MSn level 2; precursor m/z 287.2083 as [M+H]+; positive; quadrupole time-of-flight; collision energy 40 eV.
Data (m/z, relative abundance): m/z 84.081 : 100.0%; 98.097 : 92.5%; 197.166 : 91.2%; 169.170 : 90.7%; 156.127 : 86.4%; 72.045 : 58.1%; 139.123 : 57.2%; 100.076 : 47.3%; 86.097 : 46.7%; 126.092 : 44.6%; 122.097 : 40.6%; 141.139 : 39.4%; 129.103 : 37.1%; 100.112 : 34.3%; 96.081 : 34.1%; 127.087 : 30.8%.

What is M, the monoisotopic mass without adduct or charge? 286.2005
Which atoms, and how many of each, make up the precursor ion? C13H27N4O3+
Interpreted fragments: 197.166 C11H21N2O+; 169.170 C10H21N2+; 156.127 C8H16N2O+; 139.123 C8H15N2+; 100.076 C5H10NO+; 98.097 C6H12N+; 84.081 C5H10N+; 72.045 C3H6NO+
How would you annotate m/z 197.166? C11H21N2O+
Which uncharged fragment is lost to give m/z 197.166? C2H6N2O2
From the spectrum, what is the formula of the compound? C13H26N4O3
Rings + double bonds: 3
Structural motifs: amide; alcohol; tertiary amine
What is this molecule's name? 2-[4-(1-carbamoylpropyl)-6-hydroxy-1,4-diazepan-1-yl]butanamide
Suggested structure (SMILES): CCC(C(N)=O)N1CCN(C(CC)C(N)=O)CC(O)C1
